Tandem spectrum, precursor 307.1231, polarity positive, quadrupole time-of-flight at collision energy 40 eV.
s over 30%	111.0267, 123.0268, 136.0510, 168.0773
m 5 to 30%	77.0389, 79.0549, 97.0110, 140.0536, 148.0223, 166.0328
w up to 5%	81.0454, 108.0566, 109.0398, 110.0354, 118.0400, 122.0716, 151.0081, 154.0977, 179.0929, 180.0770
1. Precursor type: [M+H]+
2. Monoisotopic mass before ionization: 306.1150
3. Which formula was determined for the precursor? C14H19N4O2S+
4. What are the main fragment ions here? 168.0773 C7H10N3O2+, 140.0536 C7H10NS+, 136.0510 C6H6N3O+, 123.0268 C7H7S+, 111.0267 C6H7S+
5. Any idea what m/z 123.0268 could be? C7H7S+
6. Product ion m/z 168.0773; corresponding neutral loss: C7H9NS
7. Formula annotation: C14H18N4O2S
8. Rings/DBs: 8
9. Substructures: methoxy, urea, thiophene, pyrazole
10. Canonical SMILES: COCCn1ccc(NC(=O)N2CCc3sccc3C2)n1
